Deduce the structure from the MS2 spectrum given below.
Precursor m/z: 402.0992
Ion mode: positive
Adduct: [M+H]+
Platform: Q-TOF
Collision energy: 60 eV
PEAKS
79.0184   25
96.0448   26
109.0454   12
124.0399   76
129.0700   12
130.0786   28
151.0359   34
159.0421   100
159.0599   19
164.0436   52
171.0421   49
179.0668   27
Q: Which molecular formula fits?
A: C18H18F3NO4S
Q: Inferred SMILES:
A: CS(=O)(=O)Cc1ccc(C(=O)NC2(c3cccc(C(F)(F)F)c3)CCC2)o1
Q: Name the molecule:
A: 5-(methanesulfonylmethyl)-N-{1-[3-(trifluoromethyl)phenyl]cyclobutyl}furan-2-carboxamide
